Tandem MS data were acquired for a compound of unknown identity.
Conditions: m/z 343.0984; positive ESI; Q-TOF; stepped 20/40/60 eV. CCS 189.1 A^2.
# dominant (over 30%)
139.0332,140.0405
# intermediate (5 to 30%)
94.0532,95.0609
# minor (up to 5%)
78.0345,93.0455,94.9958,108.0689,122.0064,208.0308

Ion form [M+H]+; neutral M computed as 343.0984 - 1.0073 = 342.0911.
How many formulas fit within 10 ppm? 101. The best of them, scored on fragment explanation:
C12H15FN6O3S +0.3 ppm, 100%
C14H16ClF5N2 -3.2 ppm, 100%
C9H13F3N6O5 +3.4 ppm, 100%
C15H14N6O2S +3.6 ppm, 100%
Product-ion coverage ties C15H14N6O2S with C14H16ClF5N2; formula assigned as C15H14N6O2S (+3.6 ppm, RDBE 12).
MS2 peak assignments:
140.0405 C6H8N2S+, loss of C9H7N4O2
139.0332 C6H7N2S+, loss of C9H8N4O2
122.0064 C6H4NS+, loss of C9H11N5O2
95.0609 C5H7N2+, loss of C10H8N4O2S
94.0532 C5H6N2+, loss of C10H9N4O2S
93.0455 C5H5N2+, loss of C10H10N4O2S
Substructure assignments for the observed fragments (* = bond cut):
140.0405 *SCc1ccnc(N)c1
139.0332 *SCc1ccnc(N)c1
122.0064 *SCc1ccnc(*)c1
95.0609 *c1ccnc(N)c1
With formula C15H14N6O2S, the structure that explains the spectrum is Nc1cc(CSc2nnnn2-c2ccc3c(c2)OCCO3)ccn1.
